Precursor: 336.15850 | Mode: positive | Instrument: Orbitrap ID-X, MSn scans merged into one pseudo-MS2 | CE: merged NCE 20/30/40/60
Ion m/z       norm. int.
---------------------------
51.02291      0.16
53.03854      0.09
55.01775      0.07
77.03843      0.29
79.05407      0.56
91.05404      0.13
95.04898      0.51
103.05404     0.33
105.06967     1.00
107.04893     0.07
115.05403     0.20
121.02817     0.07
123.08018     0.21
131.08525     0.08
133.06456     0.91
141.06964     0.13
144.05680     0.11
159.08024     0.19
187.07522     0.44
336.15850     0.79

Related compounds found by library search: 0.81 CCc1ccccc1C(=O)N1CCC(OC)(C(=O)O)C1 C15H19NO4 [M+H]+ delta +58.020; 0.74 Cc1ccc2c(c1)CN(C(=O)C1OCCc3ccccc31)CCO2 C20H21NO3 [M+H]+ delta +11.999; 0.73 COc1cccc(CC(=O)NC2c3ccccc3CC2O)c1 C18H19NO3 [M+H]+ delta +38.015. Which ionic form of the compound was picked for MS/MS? [M+H]+. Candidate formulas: C15H22N5O2P (+0.3 ppm), C21H21NO3 (-2.7 ppm), C19H20F3NO (+4.5 ppm); 22 CHNOPSFCl formulas within 5 ppm. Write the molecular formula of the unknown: C21H21NO3. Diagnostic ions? 77.03843 = phenyl. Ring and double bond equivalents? 12. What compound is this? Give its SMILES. C1CN(C(=O)c2cc(C)ccc2C)CC12CC(=O)c1ccccc1O2.
